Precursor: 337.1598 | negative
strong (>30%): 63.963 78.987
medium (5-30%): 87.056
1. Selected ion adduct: [M-H]-
2. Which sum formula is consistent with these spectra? C17H26N2O3S
3. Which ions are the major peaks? 87.056 C3H7N2O-; 78.987 CH3O2S-; 63.963 O2S-
4. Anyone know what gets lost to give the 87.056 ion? C14H18O2S
5. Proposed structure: CC(C)C1CC(CNC(=O)CN(C)S(C)(=O)=O)c2ccccc21
6. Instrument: Bruker timsTOF Pro 2
7. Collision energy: 60 eV
8. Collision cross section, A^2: 183.6
